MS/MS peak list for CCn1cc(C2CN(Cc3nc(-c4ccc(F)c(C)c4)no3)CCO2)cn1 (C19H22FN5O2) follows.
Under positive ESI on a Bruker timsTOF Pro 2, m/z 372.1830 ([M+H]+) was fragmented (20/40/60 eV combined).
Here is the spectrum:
m/z  intensità
194.1294  100
109.0764  57
372.1830  45
123.0921  26
181.1215  25
150.1030  16
81.0452  15
95.0607  14
